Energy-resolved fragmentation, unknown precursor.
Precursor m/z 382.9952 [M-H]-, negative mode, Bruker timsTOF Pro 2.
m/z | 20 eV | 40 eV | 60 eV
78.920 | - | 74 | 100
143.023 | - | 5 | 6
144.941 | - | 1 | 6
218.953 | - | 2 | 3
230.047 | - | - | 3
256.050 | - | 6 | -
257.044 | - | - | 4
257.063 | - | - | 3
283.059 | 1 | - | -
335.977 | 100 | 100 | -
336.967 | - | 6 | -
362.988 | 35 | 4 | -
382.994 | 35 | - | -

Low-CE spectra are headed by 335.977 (C16H7BrN3O-); high-CE spectra are headed by 78.920 (Br-).
{"fragments": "362.988 C17H8BrN4O-, 335.977 C16H7BrN3O-, 78.920 Br-", "formula": "C17H10BrFN4O", "smiles": "N#Cc1ccc(NC(=O)c2cccc(-n3cc(Br)cn3)c2)c(F)c1"}
